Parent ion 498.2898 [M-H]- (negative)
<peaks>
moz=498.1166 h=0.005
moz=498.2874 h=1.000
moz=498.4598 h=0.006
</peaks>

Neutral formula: C26H45NO6S. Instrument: Orbitrap ID-X. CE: NCE 20.
